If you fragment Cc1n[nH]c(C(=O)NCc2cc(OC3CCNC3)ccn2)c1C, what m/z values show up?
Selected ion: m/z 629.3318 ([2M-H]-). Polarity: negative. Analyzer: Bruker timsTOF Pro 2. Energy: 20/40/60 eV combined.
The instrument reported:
314.163|100 C16H20N5O2-, 245.105|10 C12H13N4O2-, 149.035|6 C7H5N2O2-, 95.062|10 C5H7N2-
